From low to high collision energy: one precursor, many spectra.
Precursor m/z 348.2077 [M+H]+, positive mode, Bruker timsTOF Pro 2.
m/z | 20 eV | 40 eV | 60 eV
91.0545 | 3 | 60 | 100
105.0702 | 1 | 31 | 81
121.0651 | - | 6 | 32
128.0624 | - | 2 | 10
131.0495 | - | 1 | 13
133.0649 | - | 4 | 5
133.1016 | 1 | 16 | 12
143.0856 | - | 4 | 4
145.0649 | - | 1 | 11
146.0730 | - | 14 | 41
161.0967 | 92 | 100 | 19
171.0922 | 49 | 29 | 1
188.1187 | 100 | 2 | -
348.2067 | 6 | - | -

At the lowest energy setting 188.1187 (C11H14N3+) is the base peak; at the highest, 91.0545 (C7H7+) is.
Fragment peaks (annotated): 188.1187 C11H14N3+, 171.0922 C11H11N2+, 161.0967 C11H13O+, 146.0730 C8H8N3+, 145.0649 C10H9O+, 133.1016 C10H13+, 131.0495 C9H7O+, 128.0624 C10H8+. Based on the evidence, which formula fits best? C22H25N3O. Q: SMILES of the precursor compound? c1c(C)ccc2c1OCCCC2NCc1nccn1Cc1ccccc1.
